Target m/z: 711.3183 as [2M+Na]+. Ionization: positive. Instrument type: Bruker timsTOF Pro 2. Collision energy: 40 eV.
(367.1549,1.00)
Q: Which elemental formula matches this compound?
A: C18H21FN4O2
